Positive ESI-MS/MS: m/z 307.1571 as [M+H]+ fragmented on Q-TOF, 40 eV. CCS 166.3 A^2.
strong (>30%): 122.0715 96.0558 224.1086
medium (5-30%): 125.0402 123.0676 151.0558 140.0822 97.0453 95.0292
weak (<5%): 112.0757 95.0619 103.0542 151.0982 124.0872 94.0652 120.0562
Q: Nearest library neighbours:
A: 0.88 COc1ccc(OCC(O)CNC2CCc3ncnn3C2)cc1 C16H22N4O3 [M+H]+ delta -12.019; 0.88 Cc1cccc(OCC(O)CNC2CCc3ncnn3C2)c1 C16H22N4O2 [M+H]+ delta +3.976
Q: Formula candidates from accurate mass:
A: C14H26O5S (-0.9 ppm), C15H19FN4O2 (+2.0 ppm), C9H21F3N4O4 (-5.4 ppm), C18H26S2 (+7.3 ppm), C10H22N6O3S (+7.9 ppm); 25 CHNOPSFCl formulas within 10 ppm
Q: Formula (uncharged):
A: C15H19FN4O2
Q: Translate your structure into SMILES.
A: OC(CNC1CCc2ncnn2C1)COc1ccc(F)cc1
